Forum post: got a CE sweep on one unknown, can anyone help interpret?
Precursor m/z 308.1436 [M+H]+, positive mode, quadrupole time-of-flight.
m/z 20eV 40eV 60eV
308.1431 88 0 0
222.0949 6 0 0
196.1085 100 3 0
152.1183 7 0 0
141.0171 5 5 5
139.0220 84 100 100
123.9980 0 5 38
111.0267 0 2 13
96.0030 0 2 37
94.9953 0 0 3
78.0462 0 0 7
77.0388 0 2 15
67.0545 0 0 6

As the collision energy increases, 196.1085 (C9H14N3O2+) gives way to 139.0220 (C7H7OS+) as the dominant ion.
Q: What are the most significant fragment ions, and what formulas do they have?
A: 196.1085 C9H14N3O2+; 139.0220 C7H7OS+; 111.0267 C6H7S+; 96.0030 C5H4S+; 77.0388 C6H5+
Q: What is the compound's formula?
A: C15H21N3O2S
Q: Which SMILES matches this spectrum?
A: CCc1ccc(C(=O)N2CCCC(N3CCNC3=O)C2)s1
